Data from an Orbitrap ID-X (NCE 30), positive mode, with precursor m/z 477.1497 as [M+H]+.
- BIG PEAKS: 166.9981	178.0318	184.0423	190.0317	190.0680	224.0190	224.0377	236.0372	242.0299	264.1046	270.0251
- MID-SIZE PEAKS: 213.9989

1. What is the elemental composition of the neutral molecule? C23H28N2O5S2
2. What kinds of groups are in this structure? carboxylic acid, ester, lactam, secondary amine, thioether, benzene ring, thiophene
3. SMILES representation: CCOC(=O)C(CCc1ccccc1)NC1CSC(c2cccs2)CN(CC(=O)O)C1=O
4. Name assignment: Temocapril
